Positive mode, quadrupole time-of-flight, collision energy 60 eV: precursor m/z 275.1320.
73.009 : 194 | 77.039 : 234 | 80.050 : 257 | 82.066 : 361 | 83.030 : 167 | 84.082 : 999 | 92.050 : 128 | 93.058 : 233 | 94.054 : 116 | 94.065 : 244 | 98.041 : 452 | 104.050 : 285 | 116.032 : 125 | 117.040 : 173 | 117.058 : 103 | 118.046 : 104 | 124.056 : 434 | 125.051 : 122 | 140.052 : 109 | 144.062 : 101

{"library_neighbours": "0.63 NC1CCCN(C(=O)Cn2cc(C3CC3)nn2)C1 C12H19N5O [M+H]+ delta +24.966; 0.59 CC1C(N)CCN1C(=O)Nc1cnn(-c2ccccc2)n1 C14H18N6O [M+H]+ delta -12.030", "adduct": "[M+H]+", "candidate_formulas": "C12H20FN2O2P (+0.3 ppm), C11H16F2N4O2 (+2.2 ppm), C6H17ClF2N8 (+5.3 ppm), C11H19FN4OS (-6.0 ppm), C13H23ClN2S (-8.5 ppm); 16 CHNOPSFCl formulas within 10 ppm", "formula": "C11H16F2N4O2", "groups": "ester, secondary amine, piperidine", "smiles": "c1(C(=O)OCC)nnn(C2CCNCC2)c1C(F)F"}
